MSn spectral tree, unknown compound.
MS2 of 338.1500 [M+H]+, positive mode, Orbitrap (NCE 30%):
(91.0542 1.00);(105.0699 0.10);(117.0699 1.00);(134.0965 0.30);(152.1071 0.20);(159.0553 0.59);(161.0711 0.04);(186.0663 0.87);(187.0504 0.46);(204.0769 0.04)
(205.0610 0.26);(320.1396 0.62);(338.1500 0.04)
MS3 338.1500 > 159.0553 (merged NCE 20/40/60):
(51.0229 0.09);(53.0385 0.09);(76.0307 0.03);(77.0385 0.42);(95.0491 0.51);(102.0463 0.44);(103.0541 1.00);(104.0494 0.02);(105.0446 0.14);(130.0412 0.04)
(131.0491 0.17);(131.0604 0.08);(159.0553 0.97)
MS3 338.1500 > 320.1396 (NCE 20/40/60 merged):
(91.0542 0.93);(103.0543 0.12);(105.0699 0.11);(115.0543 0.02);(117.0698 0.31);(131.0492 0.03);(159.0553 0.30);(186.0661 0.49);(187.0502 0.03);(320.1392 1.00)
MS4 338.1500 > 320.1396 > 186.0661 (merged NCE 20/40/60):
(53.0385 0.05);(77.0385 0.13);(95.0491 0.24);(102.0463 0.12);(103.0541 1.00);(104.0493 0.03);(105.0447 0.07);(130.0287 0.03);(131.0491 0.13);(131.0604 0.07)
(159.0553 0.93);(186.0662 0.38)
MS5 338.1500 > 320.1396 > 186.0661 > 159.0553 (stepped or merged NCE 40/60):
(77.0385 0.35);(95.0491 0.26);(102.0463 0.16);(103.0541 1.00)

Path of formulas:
C19H20N3O3+ -(C10H13NO2)-> C9H7N2O+
C19H20N3O3+ -(H2O)-> C19H18N3O2+ -(C9H10O)-> C10H8N3O+ -(CHN)-> C9H7N2O+
Question: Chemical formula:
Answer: C19H19N3O3
Question: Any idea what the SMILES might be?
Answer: O=C(Cc1n[nH]c(=O)c2ccccc12)NC(CO)Cc1ccccc1
